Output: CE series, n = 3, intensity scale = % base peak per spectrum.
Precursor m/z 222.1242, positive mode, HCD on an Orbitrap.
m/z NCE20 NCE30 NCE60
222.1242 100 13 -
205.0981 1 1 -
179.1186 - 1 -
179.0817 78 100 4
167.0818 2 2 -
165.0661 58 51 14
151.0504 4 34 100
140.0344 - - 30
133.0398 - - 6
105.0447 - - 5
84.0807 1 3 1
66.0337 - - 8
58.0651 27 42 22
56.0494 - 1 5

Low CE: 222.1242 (C11H16N3O2+) most intense. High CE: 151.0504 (C7H7N2O2+) most intense.
Adduct	[M+H]+
Fragments	179.0817 C9H11N2O2+; 165.0661 C8H9N2O2+; 151.0504 C7H7N2O2+; 58.0651 C3H8N+
Formula	C11H15N3O2
Smiles	O=C(O)c1ccnc(N2CCCNCC2)c1
